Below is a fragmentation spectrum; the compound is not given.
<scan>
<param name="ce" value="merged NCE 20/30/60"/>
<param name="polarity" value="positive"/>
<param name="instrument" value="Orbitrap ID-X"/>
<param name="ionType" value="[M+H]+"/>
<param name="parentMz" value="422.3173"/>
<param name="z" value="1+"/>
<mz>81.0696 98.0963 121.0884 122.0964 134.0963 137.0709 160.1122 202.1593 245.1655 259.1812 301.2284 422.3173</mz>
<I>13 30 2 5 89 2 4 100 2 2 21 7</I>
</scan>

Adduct [M+H]+ -> M = 422.3173 - 1.0073 = 421.3100 Da
Formula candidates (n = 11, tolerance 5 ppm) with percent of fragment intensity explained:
C24H40FN3O2 -1.0 ppm, 100%
C27H39N3O +1.7 ppm, 100%
C25H44NO2P -2.2 ppm, 98%
Candidate C27H39N3O preferred (+1.7 ppm, RDBE 10); candidates such as C24H40FN3O2 achieve the same coverage only with more heteroatom kinds.
Given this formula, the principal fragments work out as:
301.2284 C19H29N2O+, loss of C8H11N
202.1593 C14H20N+, loss of C13H20N2O
160.1122 C11H14N+, loss of C16H26N2O
134.0963 C9H12N+, loss of C18H28N2O
122.0964 C8H12N+, loss of C19H28N2O
98.0963 C6H12N+, loss of C21H28N2O
81.0696 C6H9+, loss of C21H31N3O
Pieces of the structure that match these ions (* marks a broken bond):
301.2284 *C1(CNC(=O)Nc2c(C(C)C)cccc2C(C)C)CCCC1
202.1593 *CC1(c2ccc(N(C)C)cc2)CCCC1
122.0964 *c1ccc(N(C)C)cc1
98.0963 *NCC1(*)CCCC1
Compound: Nevanimibe. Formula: C27H39N3O. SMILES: CC(C)c1cccc(C(C)C)c1NC(=O)NCC1(c2ccc(N(C)C)cc2)CCCC1.
